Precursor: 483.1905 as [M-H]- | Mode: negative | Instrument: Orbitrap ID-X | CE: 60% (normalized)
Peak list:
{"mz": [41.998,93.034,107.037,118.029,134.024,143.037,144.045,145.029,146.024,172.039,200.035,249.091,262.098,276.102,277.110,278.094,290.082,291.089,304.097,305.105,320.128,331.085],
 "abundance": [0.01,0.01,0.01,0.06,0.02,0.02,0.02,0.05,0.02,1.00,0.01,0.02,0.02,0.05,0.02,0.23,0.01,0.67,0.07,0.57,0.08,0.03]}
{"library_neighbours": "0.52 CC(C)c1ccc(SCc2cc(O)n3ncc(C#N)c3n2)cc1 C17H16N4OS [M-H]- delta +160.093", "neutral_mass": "484.1998", "candidate_formulas": "C33H28N2S (+0.9 ppm), C23H26F2N8S (+1.8 ppm), C13H33FN6O10S (+3.1 ppm), C29H28N2O5 (-4.2 ppm), C22H42ClO3PS2 (-4.9 ppm); 145 CHNOPSFCl formulas within 5 ppm", "formula": "C29H28N2O5", "fragments": "320.128 C20H18NO3-; 305.105 C19H15NO3-; 304.097 C19H14NO3-; 291.089 C18H13NO3-; 118.029 C7H4NO-", "smiles": "CCOc1ccc2c(c1)c(=O)c(C(=O)c1ccc(CC)cc1)cn2CC(=O)Nc1ccccc1OC"}
